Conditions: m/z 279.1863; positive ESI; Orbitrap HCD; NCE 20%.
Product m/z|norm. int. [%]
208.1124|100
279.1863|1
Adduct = [M+H]+
Candidate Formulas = C16H23FN2O (-1.5 ppm), C19H22N2 (+2.6 ppm), C18H27Cl (-4.0 ppm), C11H26N4O2S (+4.9 ppm); 5 CHNOPSFCl formulas within 5 ppm
Formula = C19H22N2
Precursor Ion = C19H23N2+
Neutral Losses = C4H9N (pyrrolidine) to 208.1124
Rdbe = 10
Class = Benzene and substituted derivatives / Styrenes
Smiles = Cc1ccc(C(=CCN2CCCC2)c2ccccn2)cc1
Name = triprolidine
